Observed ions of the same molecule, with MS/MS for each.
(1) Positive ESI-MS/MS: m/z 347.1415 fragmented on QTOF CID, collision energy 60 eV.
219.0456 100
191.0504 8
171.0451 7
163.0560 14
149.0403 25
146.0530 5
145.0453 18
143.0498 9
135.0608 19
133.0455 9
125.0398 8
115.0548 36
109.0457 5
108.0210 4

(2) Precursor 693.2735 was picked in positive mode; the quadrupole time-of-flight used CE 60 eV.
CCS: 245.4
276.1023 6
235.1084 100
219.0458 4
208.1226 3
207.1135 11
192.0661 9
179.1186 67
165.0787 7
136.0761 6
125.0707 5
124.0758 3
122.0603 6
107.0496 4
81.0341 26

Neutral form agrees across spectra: 346.1342 from 347.1415 as [M+H]+; 346.1331 from 693.2735 as [2M+H]+.
1. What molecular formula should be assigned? C18H19FN2O4
2. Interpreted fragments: from the [M+H]+ precursor, 219.0456 C12H8FO3+, 191.0504 C11H8FO2+, 163.0560 C10H8FO+, 145.0453 C10H6F+, 125.0398 C7H6FO+
3. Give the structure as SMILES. o1c(COc2ccc(F)cc2)ccc1C(=O)N1CCCNC(=O)C1C
